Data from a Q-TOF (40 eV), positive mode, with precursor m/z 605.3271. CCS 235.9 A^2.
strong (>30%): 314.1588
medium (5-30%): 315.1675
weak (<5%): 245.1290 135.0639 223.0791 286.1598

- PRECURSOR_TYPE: [2M+Na]+
- Give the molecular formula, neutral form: C14H21N5O2
- Interpreted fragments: 314.1588 C14H21N5NaO2+
- Predicted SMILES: O=C1CCCCN1CC(=O)N1CCCC1Cn1ccnn1
